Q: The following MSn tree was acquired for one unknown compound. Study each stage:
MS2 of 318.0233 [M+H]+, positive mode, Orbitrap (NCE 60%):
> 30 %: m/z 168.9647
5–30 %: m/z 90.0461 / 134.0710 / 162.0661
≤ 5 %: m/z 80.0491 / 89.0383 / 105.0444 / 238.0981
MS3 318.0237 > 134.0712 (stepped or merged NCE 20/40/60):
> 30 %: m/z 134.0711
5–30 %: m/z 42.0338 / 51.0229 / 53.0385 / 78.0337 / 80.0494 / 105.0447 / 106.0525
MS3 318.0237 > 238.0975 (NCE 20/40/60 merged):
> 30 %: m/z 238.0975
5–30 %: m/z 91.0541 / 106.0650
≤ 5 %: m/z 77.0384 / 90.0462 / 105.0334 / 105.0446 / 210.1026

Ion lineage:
C14H13BrN3O+ -(C7H5BrO)-> C7H8N3+
C14H13BrN3O+ -(BrH)-> C14H12N3O+
Question: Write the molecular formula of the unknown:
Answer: C14H12BrN3O
Question: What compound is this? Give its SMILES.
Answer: Brc1ccc(CNc2cc(-c3ccco3)[nH]n2)cc1
